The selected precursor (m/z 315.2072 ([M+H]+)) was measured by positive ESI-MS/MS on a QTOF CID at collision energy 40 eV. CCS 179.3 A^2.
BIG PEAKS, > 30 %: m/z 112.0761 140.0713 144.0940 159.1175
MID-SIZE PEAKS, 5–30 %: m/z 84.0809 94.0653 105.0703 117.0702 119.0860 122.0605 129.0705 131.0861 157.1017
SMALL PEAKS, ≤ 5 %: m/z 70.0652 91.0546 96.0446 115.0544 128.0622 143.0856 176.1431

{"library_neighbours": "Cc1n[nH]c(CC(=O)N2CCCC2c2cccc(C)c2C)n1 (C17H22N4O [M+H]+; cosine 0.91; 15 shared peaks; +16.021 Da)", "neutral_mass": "314.1994", "candidate_formulas": "C14H29F3N2S (-1.4 ppm), C19H26N2O2 (+1.6 ppm), C14H27ClN6 (+4.3 ppm), C14H26F4N2O (+5.7 ppm), C14H24F2N6 (-10.0 ppm); 18 CHNOPSFCl formulas within 10 ppm", "formula": "C19H26N2O2", "smiles": "Cc1ccc(C2CCCN2C(=O)C2CCN(C)C(=O)C2)cc1C", "name": "4-[2-(3,4-dimethylphenyl)pyrrolidine-1-carbonyl]-1-methylpiperidin-2-one"}
